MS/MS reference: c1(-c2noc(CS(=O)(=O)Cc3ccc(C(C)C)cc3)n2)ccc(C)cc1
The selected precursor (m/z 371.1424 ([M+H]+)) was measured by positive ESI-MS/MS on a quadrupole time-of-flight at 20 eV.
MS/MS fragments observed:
mass | height % | Annotation
105.0701 | 5 | C8H9+
133.0652 | 19 | 
133.0765 | 15 | C8H9N2+
133.1016 | 100 | C10H13+
134.0732 | 3 | 
147.1171 | 2 | 
307.1808 | 2 | 
CCS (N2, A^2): 179.5
